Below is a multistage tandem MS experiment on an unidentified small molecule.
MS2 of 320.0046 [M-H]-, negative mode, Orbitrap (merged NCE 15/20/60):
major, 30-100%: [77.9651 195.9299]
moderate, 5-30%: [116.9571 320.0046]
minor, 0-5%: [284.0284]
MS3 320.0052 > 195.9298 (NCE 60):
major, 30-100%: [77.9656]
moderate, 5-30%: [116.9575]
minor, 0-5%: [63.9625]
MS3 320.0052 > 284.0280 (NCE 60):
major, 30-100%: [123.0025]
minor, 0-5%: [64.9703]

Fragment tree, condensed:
C9H11ClN5O2S2- -(C5H8N4)-> C4H3ClNO2S2-
C9H11ClN5O2S2- -(ClH)-> C9H10N5O2S2-
formula: C9H12ClN5O2S2
smiles: CN(C)c1n[nH]c(CNS(=O)(=O)c2sccc2Cl)n1
